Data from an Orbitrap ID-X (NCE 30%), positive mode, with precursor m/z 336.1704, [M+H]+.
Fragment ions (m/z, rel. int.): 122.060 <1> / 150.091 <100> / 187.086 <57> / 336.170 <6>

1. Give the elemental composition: C20H21N3O2
2. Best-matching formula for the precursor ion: C20H22N3O2+
3. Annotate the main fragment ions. 187.086 C11H11N2O+, 150.091 C9H12NO+
4. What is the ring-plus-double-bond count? 12
5. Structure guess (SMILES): CCOc1ccc(N2CC(c3nc4ccc(C)cc4[nH]3)CC2=O)cc1
